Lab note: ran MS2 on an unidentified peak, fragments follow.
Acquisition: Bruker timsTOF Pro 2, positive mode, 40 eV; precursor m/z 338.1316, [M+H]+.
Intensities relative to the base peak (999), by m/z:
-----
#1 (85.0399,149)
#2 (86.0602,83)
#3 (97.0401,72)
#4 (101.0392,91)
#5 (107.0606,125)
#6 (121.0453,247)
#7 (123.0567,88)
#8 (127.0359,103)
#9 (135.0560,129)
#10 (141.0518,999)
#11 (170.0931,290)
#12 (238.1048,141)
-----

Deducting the [M+H]+ adduct from the precursor gives 338.1316 - 1.0073 = 337.1243 Da.
Of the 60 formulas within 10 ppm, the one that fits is C16H17F2N3O3 (+1.6 ppm, RDBE 9).
Here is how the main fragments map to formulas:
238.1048 C13H14F2NO+, loss of C3H4N2O2
141.0518 C8H7F2+, loss of C8H11N3O3
127.0359 C7H5F2+, loss of C9H13N3O3
121.0453 C8H6F+, loss of C8H12FN3O3
107.0606 C6H7N2+, loss of C10H11F2NO3
86.0602 C4H8NO+, loss of C12H10F2N2O2
85.0399 C3H5N2O+, loss of C13H13F2NO2
Matched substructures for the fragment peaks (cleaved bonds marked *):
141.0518 *CCc1cc(F)ccc1F
127.0359 *Cc1cc(F)ccc1F
86.0602 *NC1COCC1*
85.0399 *Oc1cn[nH]c1
Our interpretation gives 3-(2,5-difluorophenyl)-N-[(3S,4S)-4-(1H-pyrazol-4-yloxy)oxolan-3-yl]propanamide (C16H17F2N3O3): c1(F)ccc(F)cc1CCC(=O)NC1COCC1Oc1cn[nH]c1
